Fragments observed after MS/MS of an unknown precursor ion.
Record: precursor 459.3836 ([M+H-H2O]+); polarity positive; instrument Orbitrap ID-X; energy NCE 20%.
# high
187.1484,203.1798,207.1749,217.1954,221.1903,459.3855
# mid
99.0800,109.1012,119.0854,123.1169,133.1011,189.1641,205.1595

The [M+H-H2O]+ assignment implies a neutral mass of 459.3836 + 17.0033 = 476.3869 Da.
12 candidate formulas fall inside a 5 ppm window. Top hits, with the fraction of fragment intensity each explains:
C30H52O4 +0.7 ppm, 96%
C23H52N6O2S -0.8 ppm, 41%
C28H49FN4O -4.5 ppm, 60%
The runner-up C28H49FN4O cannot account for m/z 207.1749, which C30H52O4 explains as C14H23O+.
Of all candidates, C30H52O4 explains the product ions best (+0.7 ppm, RDBE 5).
So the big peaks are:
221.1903 C15H25O+, loss of C15H26O2
217.1954 C16H25+, loss of C14H26O3
207.1749 C14H23O+, loss of C16H28O2
203.1798 C15H23+, loss of C15H28O3
189.1641 C14H21+, loss of C16H30O3
187.1484 C14H19+, loss of C16H32O3
109.1012 C8H13+, loss of C22H38O3
Give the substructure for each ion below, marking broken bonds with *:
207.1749 *C1C(C(C)(O)CCC=C(C)C)CCC1(*)C
109.1012 *C(*)(C)CCC=C(C)C
What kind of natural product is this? Terpenoids; Triterpenoids
The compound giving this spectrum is Protopanaxatriol, C30H52O4, SMILES CC(C)=CCCC(C)(O)C1CCC2(C)C1C(O)CC1C3(C)CCC(O)C(C)(C)C3C(O)CC12C.
Note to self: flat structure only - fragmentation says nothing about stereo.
